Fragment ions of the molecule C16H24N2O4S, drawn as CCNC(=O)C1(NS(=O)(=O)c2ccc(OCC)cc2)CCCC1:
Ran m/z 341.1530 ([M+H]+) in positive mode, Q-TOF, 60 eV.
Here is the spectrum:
SHORT, up to 5%: 72.045 103.055
MEDIUM, 5 to 30%: 65.039 67.055 81.034 92.026 93.034 95.050 121.065 141.001
TALL, over 30%: 77.039 84.081 91.055 109.029
CCS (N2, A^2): 180.7
